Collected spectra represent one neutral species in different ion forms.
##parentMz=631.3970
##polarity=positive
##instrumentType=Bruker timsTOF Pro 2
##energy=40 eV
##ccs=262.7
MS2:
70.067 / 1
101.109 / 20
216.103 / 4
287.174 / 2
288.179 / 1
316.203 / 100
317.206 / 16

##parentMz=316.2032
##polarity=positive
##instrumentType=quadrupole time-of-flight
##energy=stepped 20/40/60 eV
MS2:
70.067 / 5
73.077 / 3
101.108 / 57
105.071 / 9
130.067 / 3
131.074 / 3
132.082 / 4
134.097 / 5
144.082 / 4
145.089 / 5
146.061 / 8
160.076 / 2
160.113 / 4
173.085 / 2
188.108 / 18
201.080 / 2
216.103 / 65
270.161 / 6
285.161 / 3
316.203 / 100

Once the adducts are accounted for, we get 315.1949 from 631.3970 as [2M+H]+, 315.1959 from 316.2032 as [M+H]+.
What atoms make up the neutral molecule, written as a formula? C18H25N3O2
Assign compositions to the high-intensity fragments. from the [M+H]+ precursor, 216.103 C13H14NO2+; 188.108 C12H14NO+; 146.061 C9H8NO+; 105.071 C8H9+; 101.108 C5H13N2+
Please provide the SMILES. Cc1ccc(N2CCC(C(=O)N(C)C3CCNC3)C2=O)cc1C
